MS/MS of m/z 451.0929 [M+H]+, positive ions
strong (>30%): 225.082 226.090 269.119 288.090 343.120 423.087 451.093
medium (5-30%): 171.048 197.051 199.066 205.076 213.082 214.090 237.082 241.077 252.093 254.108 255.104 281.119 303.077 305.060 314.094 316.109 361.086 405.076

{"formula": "C17H16FN6O6P", "smiles": "c1nc(-c2nnn(C)n2)ccc1-c1ccc(N2CC(COP(=O)(O)O)OC2=O)cc1F", "name": "Tedizolid phosphate", "instrument": "Orbitrap ID-X", "collision_energy": "merged NCE 20/30/60"}
